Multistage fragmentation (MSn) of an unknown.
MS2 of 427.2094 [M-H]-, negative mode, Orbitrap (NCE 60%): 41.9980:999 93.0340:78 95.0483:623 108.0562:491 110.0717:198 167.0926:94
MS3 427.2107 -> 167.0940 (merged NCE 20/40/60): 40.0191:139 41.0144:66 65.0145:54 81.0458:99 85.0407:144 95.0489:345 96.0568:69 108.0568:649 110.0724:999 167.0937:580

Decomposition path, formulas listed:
C21H27N6O4- -(C14H16N2O3)-> C7H11N4O-
Q: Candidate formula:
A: C21H28N6O4
Q: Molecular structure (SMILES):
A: CNC(=O)Cn1nc(NC(=O)NC(C)c2ccc(OCC(=O)NC3CC3)cc2)cc1C
